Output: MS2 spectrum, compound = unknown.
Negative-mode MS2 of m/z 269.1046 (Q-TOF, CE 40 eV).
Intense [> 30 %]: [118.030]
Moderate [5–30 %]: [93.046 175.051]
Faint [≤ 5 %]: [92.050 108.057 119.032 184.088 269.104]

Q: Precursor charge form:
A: [M-H]-
Q: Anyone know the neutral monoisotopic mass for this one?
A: 270.1117
Q: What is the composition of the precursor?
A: C14H13N4O2-
Q: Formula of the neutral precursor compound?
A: C14H14N4O2
Q: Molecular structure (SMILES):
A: CNC(=O)c1cccc(NC(=O)c2ccnc(C)n2)c1
Q: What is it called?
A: 2-methyl-N-[3-(methylcarbamoyl)phenyl]pyrimidine-4-carboxamide
